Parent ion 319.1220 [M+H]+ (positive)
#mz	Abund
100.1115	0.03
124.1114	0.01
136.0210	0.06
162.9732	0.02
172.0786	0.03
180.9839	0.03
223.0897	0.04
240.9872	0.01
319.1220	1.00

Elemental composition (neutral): C15H18N4O2S
Ion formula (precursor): C15H19N4O2S+
Q: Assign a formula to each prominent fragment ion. 100.1115 C6H14N+
Give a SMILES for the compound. O=C(CSc1nnc(-c2ccncc2)o1)N1CCCCCC1
Instrument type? Orbitrap ID-X
Which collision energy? NCE 20
